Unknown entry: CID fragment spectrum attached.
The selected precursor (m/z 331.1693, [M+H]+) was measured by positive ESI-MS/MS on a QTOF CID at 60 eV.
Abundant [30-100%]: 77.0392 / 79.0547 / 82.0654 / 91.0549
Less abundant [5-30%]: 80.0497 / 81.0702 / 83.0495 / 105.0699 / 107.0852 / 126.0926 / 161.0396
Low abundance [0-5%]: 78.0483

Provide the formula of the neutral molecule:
C15H26N2O4S
Annotation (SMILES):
C1CC(C2CC2)OC1CS(=O)(=O)N1CCC(CC(N)=O)CC1
